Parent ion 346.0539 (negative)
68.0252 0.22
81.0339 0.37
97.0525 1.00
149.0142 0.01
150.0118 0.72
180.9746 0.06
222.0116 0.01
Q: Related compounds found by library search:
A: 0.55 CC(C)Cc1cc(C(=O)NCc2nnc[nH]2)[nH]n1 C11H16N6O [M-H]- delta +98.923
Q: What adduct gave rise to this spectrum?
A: [M-H]-
Q: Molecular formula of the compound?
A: C15H14ClN5OS
Q: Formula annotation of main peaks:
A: 97.0525 C3H5N4-, 68.0252 C2H2N3-
Q: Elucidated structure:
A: O=C(Cc1csc(Cc2cccc(Cl)c2)n1)NCc1nnc[nH]1
Q: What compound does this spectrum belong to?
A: 2-{2-[(3-chlorophenyl)methyl]-1,3-thiazol-4-yl}-N-[(4H-1,2,4-triazol-3-yl)methyl]acetamide
Q: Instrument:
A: Bruker timsTOF Pro 2
Q: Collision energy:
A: 60 eV
Q: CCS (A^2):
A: 180.3
